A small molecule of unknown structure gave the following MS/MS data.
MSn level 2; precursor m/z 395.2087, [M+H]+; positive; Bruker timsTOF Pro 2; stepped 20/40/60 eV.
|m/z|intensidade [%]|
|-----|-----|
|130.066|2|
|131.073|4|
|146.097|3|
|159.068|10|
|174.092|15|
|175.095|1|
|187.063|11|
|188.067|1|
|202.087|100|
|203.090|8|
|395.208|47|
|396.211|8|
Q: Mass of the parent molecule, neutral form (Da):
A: 394.2005
Q: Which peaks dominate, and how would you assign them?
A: 202.087 C12H12NO2+, 174.092 C11H12NO+, 131.073 C9H9N+
Q: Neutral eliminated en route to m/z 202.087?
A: C10H15N3O
Q: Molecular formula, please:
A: C22H26N4O3
Q: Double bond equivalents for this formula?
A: 12
Q: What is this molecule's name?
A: 1,3,3-trimethyl-N-{[6-(morpholin-4-yl)pyridin-2-yl]methyl}-2-oxo-2,3-dihydro-1H-indole-5-carboxamide
Q: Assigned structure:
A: CN1C(=O)C(C)(C)c2cc(C(=O)NCc3cccc(N4CCOCC4)n3)ccc21
